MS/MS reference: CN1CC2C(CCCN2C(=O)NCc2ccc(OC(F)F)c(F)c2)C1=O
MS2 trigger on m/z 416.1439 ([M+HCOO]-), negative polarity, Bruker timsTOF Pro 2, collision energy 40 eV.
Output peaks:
151.0871   0.096 (C8H11N2O-), 153.1039   0.678 (C8H13N2O-), 161.0221   0.173 (C7H4F3O-), 165.0235   0.176 (C8H4FNO2-), 188.0328   0.308 (C8H5F3NO-)
196.1088   0.044 (C9H14N3O2-), 216.0281   1.000 (C9H5F3NO2-), 370.1379   0.145 (C17H19F3N3O3-)
